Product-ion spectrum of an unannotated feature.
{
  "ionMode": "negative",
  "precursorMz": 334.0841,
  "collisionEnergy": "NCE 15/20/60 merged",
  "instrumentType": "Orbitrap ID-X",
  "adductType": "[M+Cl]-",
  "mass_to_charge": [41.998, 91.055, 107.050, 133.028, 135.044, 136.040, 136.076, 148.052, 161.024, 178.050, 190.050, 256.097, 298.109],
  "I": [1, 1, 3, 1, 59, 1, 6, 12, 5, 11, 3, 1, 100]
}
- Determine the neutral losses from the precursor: ClH (hydrogen chloride) to 298.109
- Deduce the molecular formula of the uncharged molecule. C17H17NO4
- Sum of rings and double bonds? 10
- Please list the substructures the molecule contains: amide; phenol; benzene ring
- Name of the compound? n-trans-caffeoyltyramine
- Best-matching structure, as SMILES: O=C(C=Cc1ccc(O)c(O)c1)NCCc1ccc(O)cc1
